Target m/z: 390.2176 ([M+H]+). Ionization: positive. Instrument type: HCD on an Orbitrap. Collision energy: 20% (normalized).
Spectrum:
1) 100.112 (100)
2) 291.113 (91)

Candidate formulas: C24H27N3O2 (0.0 ppm), C15H29FN7O2P (-0.3 ppm), C21H28FN3O3 (-2.9 ppm), C14H33FN3O6P (+3.1 ppm); 31 CHNOPSFCl formulas within 5 ppm
Determine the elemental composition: C24H27N3O2
Give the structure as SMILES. Cc1cccc(C(=O)Nc2c(C(=O)N3CCC(C)CC3)[nH]c3ccc(C)cc23)c1
